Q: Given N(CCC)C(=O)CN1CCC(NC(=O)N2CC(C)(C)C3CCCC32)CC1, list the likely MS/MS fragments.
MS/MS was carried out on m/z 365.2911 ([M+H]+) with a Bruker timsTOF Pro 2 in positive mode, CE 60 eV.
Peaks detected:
strong (>30%): 81.0699 109.1014 139.0870
medium (5-30%): 96.0446 96.0810 109.0650 123.1170 166.1226
